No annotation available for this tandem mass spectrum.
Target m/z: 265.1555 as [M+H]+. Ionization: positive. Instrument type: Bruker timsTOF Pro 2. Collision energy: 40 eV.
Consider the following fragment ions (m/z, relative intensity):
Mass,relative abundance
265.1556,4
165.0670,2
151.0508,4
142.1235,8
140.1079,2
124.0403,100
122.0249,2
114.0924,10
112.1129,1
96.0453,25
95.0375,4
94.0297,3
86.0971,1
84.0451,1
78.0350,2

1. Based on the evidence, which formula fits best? C14H20N2O3
2. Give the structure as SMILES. CC(C)C1CN(C(=O)c2cncc(O)c2)CCCO1
